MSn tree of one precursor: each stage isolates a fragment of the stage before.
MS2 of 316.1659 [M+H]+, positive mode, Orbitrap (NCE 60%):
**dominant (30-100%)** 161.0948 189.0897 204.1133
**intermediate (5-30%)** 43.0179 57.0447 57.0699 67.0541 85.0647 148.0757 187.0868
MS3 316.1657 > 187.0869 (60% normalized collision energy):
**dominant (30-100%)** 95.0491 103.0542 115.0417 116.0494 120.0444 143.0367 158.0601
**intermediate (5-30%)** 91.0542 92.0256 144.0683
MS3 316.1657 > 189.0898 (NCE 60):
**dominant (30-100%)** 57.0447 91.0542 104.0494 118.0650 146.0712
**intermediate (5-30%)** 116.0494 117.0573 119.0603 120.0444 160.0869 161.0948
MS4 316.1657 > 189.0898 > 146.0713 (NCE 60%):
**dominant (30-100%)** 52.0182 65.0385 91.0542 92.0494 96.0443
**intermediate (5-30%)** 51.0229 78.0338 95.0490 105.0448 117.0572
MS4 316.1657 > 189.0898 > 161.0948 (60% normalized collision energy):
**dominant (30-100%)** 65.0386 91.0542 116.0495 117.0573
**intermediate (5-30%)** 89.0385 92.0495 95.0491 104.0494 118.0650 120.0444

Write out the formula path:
C17H22N3O3+ -(C6H11NO2)-> C11H11N2O+
C17H22N3O3+ -(C7H11O2)-> C10H11N3O+ -(C2H3O)-> C8H8N3+
C17H22N3O3+ -(C7H11O2)-> C10H11N3O+ -(CO)-> C9H11N3+
- Formula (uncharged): C17H21N3O3
- SMILES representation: COc1cccc(-c2cc(NC(=O)C3CCOCC3)n(C)n2)c1
